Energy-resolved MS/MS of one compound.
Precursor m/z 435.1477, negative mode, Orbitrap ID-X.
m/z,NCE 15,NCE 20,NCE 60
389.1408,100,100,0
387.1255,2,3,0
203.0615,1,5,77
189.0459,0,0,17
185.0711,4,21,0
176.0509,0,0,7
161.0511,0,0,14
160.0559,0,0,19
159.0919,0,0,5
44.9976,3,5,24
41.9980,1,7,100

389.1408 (C22H18FN4O2-) rules the low-energy spectrum, and 41.9980 (CNO-) rules the high-energy one.
Question: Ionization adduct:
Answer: [M+HCOO]-
Question: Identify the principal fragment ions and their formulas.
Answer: 389.1408 C22H18FN4O2-, 161.0511 C9H6FN2-, 41.9980 CNO-
Question: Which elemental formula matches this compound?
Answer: C22H19FN4O2
Question: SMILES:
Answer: Fc1ccc(-c2cc(=O)n(CC(=O)NCCc3c[nH]c4ccccc34)cn2)cc1
